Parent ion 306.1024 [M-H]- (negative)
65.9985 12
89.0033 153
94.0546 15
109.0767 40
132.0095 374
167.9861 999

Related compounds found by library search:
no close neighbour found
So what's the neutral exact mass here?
307.1088
What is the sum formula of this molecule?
C15H18ClN3O2
Any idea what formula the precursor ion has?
C15H17ClN3O2-
Which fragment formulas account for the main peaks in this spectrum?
167.9861 C7H3ClNO2-; 132.0095 C7H2NO2-; 109.0767 C6H9N2-; 89.0033 C6HO-
What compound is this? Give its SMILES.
COc1ccc(NC(=O)Cn2ccnc2C(C)C)cc1Cl
Exam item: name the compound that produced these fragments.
N-(3-chloro-4-methoxyphenyl)-2-[2-(propan-2-yl)-1H-imidazol-1-yl]acetamide
Which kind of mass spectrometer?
Bruker timsTOF Pro 2
Energy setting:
60 eV
Collision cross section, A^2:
176.7
